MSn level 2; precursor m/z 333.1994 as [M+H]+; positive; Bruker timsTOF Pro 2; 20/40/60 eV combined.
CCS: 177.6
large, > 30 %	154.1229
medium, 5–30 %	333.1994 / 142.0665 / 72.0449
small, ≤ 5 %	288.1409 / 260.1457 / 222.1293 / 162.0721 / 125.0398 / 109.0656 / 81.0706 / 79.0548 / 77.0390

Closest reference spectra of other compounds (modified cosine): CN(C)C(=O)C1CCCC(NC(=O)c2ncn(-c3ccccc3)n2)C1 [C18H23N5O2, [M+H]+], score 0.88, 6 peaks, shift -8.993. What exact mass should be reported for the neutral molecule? 332.1911. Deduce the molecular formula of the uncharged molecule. C16H26F2N2O3. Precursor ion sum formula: C16H27F2N2O3+. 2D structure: CN(C)C(=O)C1CCCC(NC(=O)C(F)(F)C2(O)CCCC2)C1.
